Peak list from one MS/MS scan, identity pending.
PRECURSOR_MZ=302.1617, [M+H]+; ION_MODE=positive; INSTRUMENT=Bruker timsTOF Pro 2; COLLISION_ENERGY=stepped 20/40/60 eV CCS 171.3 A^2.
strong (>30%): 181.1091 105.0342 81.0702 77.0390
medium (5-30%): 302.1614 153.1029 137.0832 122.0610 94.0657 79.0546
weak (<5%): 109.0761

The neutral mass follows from [M+H]+ as 302.1617 - 1.0073 = 301.1544 Da.
Within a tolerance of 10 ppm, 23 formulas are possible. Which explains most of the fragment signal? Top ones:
C15H19N5O2 +1.8 ppm, 100%
C12H20FN5O3 -2.0 ppm, 100%
C13H24N3O3P -3.7 ppm, 100%
C12H23N5O2S -9.4 ppm, 100%
Parsimony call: C15H19N5O2 (+1.8 ppm, RDBE 9) beats C12H20FN5O3, which covers the fragments equally but needs more heteroatom kinds.
Interpreting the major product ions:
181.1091 C8H13N4O+, loss of C7H7NO
137.0832 C6H9N4+, loss of C9H11NO2
122.0610 C7H8NO+, loss of C8H12N4O
105.0342 C7H5O+, loss of C8H15N5O; benzoyl
94.0657 C6H8N+, loss of C9H12N4O2
79.0546 C6H7+, loss of C9H13N5O2
77.0390 C6H5+, loss of C9H15N5O2; phenyl
The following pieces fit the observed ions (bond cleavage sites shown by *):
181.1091 *C1(c2nnn(CCO)n2)CCCC1
137.0832 *n1nnc(C2(*)CCCC2)n1
122.0610 *NC(=O)c1ccccc1
105.0342 *C(=O)c1ccccc1
The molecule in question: N-{1-[2-(2-hydroxyethyl)-2H-1,2,3,4-tetrazol-5-yl]cyclopentyl}benzamide (C15H19N5O2), SMILES O=C(NC1(c2nnn(CCO)n2)CCCC1)c1ccccc1.
